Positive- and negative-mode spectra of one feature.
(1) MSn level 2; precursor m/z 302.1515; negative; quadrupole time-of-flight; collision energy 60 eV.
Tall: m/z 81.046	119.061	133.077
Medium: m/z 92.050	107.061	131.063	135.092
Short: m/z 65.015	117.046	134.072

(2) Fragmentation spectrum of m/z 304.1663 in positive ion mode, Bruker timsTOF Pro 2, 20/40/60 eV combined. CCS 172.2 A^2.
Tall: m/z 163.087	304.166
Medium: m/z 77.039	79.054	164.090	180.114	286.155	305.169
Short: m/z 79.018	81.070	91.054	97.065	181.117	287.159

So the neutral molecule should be 303.1588 from 302.1515 as [M-H]-, 303.1590 from 304.1663 as [M+H]+.
formula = C16H21N3O3
fragments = from the [M+H]+ precursor, 286.155 C16H20N3O2+; 180.114 C9H14N3O+; 163.087 C9H11N2O+; 79.054 C6H7+; 77.039 C6H5+
smiles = CC1CCCc2cc(C(=O)NC3CC(C(=O)O)C4CC34)nn21
